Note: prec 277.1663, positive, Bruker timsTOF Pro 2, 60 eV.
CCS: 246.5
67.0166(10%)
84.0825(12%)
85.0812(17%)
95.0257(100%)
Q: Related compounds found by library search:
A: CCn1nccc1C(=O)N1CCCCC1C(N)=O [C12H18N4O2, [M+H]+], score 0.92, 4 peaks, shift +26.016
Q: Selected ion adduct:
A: [M+H]+
Q: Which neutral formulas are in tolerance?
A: C14H20N4O2 (+1.4 ppm), C12H25N2O3P (-4.5 ppm), C13H24O6 (+6.3 ppm); 8 CHNOPSFCl formulas within 10 ppm
Q: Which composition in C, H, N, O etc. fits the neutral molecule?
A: C14H20N4O2
Q: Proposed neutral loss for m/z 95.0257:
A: C10H18N2O
Q: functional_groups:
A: amide; pyrazole
Q: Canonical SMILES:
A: C(NC(=O)C1(NC(=O)c2cc[nH]n2)CCCC1)C1CC1
